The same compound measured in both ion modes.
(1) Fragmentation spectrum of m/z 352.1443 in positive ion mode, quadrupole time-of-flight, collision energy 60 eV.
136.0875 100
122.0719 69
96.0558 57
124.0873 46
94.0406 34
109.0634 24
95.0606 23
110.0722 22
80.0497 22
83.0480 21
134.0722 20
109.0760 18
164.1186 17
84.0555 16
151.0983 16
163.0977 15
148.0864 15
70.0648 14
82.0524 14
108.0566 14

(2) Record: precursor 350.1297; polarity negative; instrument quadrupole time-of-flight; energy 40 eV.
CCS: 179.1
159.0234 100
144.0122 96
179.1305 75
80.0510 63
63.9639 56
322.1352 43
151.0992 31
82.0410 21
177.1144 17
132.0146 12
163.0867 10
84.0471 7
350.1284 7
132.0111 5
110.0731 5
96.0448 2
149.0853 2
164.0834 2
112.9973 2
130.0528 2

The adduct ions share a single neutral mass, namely 351.1370 from 352.1443 as [M+H]+, 351.1370 from 350.1297 as [M-H]-.
Determine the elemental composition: C15H21N5O3S
Which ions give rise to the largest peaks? from the [M-H]- precursor, 179.1305 C9H15N4-; 159.0234 C5H7N2O2S-; 144.0122 C5H6NO2S-; 80.0510 C5H6N-; 63.9639 O2S-
Resolved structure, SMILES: CCn1nccc1N1CCCC(NS(=O)(=O)CC2(C#N)CC2)C1=O
